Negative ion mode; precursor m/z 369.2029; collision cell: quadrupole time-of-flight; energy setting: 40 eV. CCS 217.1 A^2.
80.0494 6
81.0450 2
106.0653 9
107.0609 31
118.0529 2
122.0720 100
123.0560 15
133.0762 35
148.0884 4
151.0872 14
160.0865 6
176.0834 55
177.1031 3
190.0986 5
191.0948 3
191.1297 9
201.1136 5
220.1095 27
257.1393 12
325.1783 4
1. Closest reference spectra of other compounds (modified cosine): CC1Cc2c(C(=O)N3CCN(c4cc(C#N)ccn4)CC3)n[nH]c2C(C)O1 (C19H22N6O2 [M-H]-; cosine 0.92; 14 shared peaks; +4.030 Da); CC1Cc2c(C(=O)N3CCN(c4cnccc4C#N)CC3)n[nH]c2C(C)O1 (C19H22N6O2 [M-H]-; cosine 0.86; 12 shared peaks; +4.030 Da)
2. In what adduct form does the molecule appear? [M-H]-
3. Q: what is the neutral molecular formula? C19H26N6O2
4. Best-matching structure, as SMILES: Cc1cc(N2CCN(C(=O)c3n[nH]c4c3CC(C)OC4C)CC2)nc(C)n1
